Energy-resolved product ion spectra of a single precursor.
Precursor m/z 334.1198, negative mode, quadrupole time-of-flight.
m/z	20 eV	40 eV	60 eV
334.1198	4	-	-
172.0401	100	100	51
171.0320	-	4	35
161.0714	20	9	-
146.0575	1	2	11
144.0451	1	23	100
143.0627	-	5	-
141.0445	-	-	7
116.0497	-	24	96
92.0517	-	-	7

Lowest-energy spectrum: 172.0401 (C10H6NO2-) on top. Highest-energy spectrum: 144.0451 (C9H6NO-) on top.
{"adduct": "[M-H]-", "fragments": "172.0401 C10H6NO2-, 171.0320 C10H5NO2-, 161.0714 C9H9N2O-, 144.0451 C9H6NO-, 116.0497 C8H6N-", "formula": "C19H17N3O3", "smiles": "NC(=O)C1Cc2ccccc2N1C(=O)Cc1ccc2c(c1)NC(=O)C2"}
